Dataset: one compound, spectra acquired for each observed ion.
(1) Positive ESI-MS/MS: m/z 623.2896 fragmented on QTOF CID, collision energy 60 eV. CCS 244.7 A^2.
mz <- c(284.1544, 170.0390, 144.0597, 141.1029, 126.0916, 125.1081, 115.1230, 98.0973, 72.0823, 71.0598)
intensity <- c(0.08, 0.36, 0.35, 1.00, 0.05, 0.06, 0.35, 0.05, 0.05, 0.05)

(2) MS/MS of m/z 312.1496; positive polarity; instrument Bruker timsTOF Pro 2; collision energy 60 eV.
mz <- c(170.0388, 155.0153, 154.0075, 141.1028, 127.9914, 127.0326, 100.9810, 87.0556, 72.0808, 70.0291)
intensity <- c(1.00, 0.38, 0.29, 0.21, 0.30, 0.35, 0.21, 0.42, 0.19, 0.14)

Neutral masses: 311.1412 from 623.2896 as [2M+H]+; 311.1423 from 312.1496 as [M+H]+.
State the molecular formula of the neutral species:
C13H21N5O2S
Peak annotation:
from the [M+H]+ precursor, 170.0388 C6H8N3OS+, 154.0075 C5H4N3OS+, 127.9914 C3H2N3OS+, 127.0326 C5H7N2S+, 87.0556 C3H7N2O+
What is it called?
3-oxo-2-(propan-2-yl)-N-[5-(propan-2-yl)-1,3,4-thiadiazol-2-yl]piperazine-1-carboxamide
Annotation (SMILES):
CC(C)c1nnc(NC(=O)N2CCNC(=O)C2C(C)C)s1
